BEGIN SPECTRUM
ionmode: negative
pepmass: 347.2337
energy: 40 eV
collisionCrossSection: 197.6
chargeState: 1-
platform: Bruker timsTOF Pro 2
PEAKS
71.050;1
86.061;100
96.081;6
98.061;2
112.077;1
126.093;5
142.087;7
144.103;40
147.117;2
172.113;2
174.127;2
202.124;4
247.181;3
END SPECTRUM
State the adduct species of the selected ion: [M-H]-
Candidate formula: C20H32N2O3
Formula, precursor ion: C20H31N2O3-
Which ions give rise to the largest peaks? 144.103 C7H14NO2-; 142.087 C7H12NO2-; 86.061 C4H8NO-
What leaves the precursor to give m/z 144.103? C13H17NO
Output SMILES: CCC(C)(C)c1ccc(CNC(=O)N(C)CC2(O)CCOCC2)cc1
